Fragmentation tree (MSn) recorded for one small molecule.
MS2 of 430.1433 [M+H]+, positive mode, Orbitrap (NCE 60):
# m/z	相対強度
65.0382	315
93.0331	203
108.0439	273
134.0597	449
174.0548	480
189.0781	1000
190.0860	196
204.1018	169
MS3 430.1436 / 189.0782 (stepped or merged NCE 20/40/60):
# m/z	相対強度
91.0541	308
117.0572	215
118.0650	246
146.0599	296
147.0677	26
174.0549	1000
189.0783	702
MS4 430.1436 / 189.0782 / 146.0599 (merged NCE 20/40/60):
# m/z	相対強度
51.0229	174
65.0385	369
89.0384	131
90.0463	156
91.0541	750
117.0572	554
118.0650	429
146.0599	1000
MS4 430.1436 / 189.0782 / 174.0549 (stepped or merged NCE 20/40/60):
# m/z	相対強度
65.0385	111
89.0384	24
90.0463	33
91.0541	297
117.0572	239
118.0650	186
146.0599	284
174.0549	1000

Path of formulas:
C21H24N3O5S+, minus C10H13N2O3S gives C11H11NO2+, minus C2H3O gives C9H8NO+
C21H24N3O5S+, minus C10H13N2O3S gives C11H11NO2+, minus CH3 gives C10H8NO2+
FORMULA	C21H23N3O5S
CLASS	Benzene and substituted derivatives
NAME	N-[4-({5-METHOXY-1-METHYL-2-OXO-1,2-DIHYDROSPIRO[INDOLE-3,3'-PYRROLIDIN]-1'-YL}SULFONYL)PHENYL]ACETAMIDE
SMILES	COc1ccc2c(c1)C1(CCN(S(=O)(=O)c3ccc(NC(C)=O)cc3)C1)C(=O)N2C
